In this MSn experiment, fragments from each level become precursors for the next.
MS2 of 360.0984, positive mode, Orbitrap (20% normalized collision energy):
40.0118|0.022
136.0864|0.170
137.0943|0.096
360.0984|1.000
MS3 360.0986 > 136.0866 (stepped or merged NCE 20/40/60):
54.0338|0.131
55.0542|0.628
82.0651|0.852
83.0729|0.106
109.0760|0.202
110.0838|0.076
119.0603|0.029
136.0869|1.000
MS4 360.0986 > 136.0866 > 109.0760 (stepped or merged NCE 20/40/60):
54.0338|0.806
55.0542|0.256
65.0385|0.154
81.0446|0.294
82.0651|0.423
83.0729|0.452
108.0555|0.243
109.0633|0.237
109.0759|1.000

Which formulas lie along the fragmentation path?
C15H17F3N3O2S+ -(C8H7F3O2S)-> C7H10N3+ -(CHN)-> C6H9N2+
{"adduct": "[M+H]+", "formula": "C15H16F3N3O2S", "smiles": "O=S(=O)(Nc1cnn2c1CCCC2)c1ccc(CC(F)(F)F)cc1"}
